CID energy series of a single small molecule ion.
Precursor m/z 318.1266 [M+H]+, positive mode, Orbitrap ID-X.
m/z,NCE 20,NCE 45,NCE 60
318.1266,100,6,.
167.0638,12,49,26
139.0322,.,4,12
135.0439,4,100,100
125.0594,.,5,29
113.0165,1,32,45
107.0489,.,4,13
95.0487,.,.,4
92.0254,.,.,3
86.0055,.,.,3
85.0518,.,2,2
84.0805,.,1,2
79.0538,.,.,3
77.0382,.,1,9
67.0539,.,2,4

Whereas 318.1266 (C16H20N3O2S+) is the most intense fragment under gentle conditions, 135.0439 (C8H7O2+) prevails under harsh ones.
What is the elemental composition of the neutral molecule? C16H19N3O2S. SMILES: c1csc(N2CCCC2CNC(=O)c2cccc(OC)c2)n1.
